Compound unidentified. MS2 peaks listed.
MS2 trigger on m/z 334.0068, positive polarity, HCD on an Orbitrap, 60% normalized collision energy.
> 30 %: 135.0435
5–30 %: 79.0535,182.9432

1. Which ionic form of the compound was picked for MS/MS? [M+H]+
2. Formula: C15H12BrNO3
3. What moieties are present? amide, benzene ring, aryl bromide
4. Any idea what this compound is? N-(1,3-benzodioxol-5-ylmethyl)-3-bromobenzamide
5. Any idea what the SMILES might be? O=C(NCc1ccc2c(c1)OCO2)c1cccc(Br)c1
